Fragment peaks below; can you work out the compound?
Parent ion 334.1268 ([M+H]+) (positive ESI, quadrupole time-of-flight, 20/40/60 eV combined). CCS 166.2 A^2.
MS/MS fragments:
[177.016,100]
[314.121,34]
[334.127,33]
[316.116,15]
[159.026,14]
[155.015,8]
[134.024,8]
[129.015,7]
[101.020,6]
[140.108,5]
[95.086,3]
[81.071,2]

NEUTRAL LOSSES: H2O (water) to 316.116, FH (hydrogen fluoride) to 314.121
FORMULA: C15H18F3NO4
SMILES: Cc1occ(C(F)(F)F)c1C(=O)N1CCCC(CC(=O)O)CC1
NAME: 2-{1-[2-methyl-4-(trifluoromethyl)furan-3-carbonyl]azepan-4-yl}acetic acid
